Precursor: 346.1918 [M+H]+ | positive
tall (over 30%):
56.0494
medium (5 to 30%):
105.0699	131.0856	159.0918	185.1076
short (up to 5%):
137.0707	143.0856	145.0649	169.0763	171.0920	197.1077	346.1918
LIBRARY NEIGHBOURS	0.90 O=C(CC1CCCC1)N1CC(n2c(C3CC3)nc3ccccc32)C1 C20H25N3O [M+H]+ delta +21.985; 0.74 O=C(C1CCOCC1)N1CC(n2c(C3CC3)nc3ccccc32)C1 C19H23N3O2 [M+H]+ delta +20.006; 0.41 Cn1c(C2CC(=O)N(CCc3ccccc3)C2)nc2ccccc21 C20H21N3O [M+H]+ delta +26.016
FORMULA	C22H23N3O
SMILES	Cc1cccc(CC(=O)N2CC(n3c(C4CC4)nc4ccccc43)C2)c1
INSTRUMENT	Orbitrap ID-X
COLLISION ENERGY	45% (normalized)
